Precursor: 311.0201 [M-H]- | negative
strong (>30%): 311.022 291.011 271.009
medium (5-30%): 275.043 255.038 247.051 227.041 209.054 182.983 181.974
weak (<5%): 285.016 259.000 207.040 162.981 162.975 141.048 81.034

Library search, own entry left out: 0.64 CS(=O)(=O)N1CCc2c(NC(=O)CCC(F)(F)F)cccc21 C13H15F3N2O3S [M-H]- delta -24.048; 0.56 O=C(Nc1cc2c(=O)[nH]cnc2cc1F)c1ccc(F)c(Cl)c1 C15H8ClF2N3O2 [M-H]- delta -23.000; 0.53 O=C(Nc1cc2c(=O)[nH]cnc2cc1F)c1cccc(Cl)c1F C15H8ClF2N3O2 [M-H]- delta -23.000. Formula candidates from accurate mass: C14H8ClF3N2O (-1.1 ppm), C8H9F5O7 (+1.7 ppm), C10H9F4N2O3P (-4.2 ppm); 92 CHNOPSFCl formulas within 10 ppm. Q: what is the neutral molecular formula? C14H8ClF3N2O. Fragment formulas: 291.011 C14H6ClF2N2O-; 275.043 C14H6F3N2O-; 271.009 C14H5ClFN2O-. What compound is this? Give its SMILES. N#Cc1ccc(Cn2cc(C(F)(F)F)cc(Cl)c2=O)cc1. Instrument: Bruker timsTOF Pro 2. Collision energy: 20 eV. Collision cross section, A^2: 161.8.
